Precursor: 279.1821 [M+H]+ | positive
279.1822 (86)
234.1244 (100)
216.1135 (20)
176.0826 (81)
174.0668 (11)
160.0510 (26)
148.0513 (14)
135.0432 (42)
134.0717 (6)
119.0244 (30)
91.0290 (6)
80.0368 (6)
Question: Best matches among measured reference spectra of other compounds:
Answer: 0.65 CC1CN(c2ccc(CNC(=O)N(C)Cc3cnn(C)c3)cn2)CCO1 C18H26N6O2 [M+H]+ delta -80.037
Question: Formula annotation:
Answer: C14H22N4O2
Question: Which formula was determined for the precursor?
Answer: C14H23N4O2+
Question: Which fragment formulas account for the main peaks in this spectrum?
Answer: 234.1244 C12H16N3O2+, 216.1135 C12H14N3O+, 176.0826 C9H10N3O+, 174.0668 C9H8N3O+, 160.0510 C8H6N3O+, 148.0513 C7H6N3O+, 119.0244 C6H3N2O+, 91.0290 C5H3N2+
Question: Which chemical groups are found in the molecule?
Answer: urea, pyridine, morpholine
Question: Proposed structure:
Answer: CCNC(=O)Nc1ccc(N2CC(C)OC(C)C2)nc1
Question: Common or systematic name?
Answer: 1-[6-(2,6-dimethylmorpholin-4-yl)pyridin-3-yl]-3-ethylurea
Question: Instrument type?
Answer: Bruker timsTOF Pro 2
Question: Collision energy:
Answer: 20/40/60 eV combined
Question: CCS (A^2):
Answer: 172.2
